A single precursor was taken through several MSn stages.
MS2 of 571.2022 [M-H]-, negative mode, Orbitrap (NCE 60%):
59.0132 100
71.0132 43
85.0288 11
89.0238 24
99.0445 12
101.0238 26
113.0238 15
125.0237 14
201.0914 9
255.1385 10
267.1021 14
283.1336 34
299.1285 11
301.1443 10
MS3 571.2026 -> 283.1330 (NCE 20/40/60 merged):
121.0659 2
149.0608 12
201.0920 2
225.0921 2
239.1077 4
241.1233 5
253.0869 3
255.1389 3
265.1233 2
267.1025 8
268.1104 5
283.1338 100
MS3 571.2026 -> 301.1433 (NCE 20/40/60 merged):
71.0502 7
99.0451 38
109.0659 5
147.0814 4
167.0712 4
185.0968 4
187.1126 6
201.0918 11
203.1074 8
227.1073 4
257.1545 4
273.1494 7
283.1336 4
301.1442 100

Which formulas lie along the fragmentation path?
C26H35O14- -(C8H16O11)-> C18H19O3-
C26H35O14- -(C8H14O10)-> C18H21O4-
What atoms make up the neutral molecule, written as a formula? C26H36O14
NP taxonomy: Terpenoids; Triterpenoids; Quassinoids
Which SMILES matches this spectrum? C=C1C(O)C2(O)OCC34C(CC5C(C)=CC(OC6OC(CO)C(O)C(O)C6O)C(O)C5(C)C23)OC(=O)C(O)C14O
Library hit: Eurycomanol 2-O-
